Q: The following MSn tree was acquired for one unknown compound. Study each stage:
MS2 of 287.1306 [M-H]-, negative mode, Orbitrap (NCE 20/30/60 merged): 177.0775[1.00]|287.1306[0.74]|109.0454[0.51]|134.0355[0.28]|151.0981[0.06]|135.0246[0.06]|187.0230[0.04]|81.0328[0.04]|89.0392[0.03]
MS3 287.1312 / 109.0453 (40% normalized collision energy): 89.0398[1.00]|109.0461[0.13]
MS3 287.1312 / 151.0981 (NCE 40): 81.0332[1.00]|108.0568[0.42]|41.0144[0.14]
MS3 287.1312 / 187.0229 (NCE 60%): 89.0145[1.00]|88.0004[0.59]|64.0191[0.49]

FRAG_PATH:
C15H16FN4O-, minus C8H10N4O gives C7H6F-
C15H16FN4O-, minus C8H5FO gives C7H11N4-
Formula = C15H17FN4O
Smiles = Fc1cccc(CC(=O)Nc2cn[nH]c2C2CCNC2)c1
